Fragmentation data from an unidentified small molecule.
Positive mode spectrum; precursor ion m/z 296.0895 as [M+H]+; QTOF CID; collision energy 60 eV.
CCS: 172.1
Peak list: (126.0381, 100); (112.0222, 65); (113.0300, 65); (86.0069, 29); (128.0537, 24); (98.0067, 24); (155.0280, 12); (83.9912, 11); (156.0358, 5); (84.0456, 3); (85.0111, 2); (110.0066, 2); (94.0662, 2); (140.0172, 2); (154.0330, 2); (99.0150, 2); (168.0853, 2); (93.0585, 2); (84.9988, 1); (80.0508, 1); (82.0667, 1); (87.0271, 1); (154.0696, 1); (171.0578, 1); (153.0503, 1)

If [M+H]+ is correct, the neutral compound is 296.0895 - 1.0073 = 295.0822 Da.
With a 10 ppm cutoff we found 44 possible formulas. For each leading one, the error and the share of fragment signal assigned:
C10H18FN3O2S2 -0.8 ppm, 100%
C13H17N3OS2 +3.1 ppm, 100%
C9H17N3O6S -5.4 ppm, 100%
Same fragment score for C13H17N3OS2 and C9H17N3O6S; reported formula C13H17N3OS2 (error +3.1 ppm, RDBE 7).
Key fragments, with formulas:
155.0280 C6H7N2OS+, loss of C7H11NS
128.0537 C6H10NS+, loss of C7H8N2OS
126.0381 C6H8NS+, loss of C7H10N2OS
113.0300 C5H7NS+, loss of C8H11N2OS
112.0222 C5H6NS+, loss of C8H12N2OS
86.0069 C3H4NS+, loss of C10H14N2OS
83.9912 C3H2NS+, loss of C10H16N2OS
Product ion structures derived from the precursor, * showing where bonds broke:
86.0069 *c1nccs1
83.9912 *c1nccs1
The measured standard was 2-(propan-2-yl)-N-[2-(1,3-thiazol-2-yl)propan-2-yl]-1,3-thiazole-5-carboxamide (C13H17N3OS2), SMILES CC(C)c1ncc(C(=O)NC(C)(C)c2nccs2)s1.
